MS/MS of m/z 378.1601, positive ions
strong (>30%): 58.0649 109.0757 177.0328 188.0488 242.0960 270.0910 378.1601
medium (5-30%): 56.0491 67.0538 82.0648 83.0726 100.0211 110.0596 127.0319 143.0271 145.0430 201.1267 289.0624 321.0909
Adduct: [M+H]+. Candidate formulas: C15H17F2N9O (+1.1 ppm), C17H23N5O3S (+1.8 ppm), C12H18F3N9O2 (-1.9 ppm), C12H24ClN9OS (+4.0 ppm); 50 CHNOPSFCl formulas within 5 ppm. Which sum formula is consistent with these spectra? C17H23N5O3S. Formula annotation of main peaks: 270.0910 C11H16N3O3S+; 242.0960 C10H16N3O2S+; 188.0488 C6H10N3O2S+; 143.0271 C5H7N2OS+; 110.0596 C6H8NO+; 109.0757 C6H9N2+; 82.0648 C5H8N+; 58.0649 C3H8N+. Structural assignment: CCn1cnc(S(=O)(=O)N2CCC(C(=O)Nc3ncccc3C)CC2)c1. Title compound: 1-[(1-ethyl-1H-imidazol-4-yl)sulfonyl]-N-(3-methylpyridin-2-yl)piperidine-4-carboxamide. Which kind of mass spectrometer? Orbitrap ID-X. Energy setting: stepped or merged NCE 20/30/60.
